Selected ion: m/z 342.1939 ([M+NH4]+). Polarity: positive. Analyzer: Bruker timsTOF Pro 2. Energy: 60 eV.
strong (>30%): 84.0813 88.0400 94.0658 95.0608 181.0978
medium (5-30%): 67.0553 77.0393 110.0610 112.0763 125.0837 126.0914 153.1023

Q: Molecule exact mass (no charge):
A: 324.1586
Q: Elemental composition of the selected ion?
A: C18H24N5O2+
Q: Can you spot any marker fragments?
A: 77.0393 = phenyl
Q: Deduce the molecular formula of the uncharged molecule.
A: C18H20N4O2
Q: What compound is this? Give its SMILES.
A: Cc1ccc(C(=O)N2CCN(C(=O)c3cncnc3C)CC2)cc1
Q: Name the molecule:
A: 4-methyl-5-[4-(4-methylbenzoyl)piperazine-1-carbonyl]pyrimidine
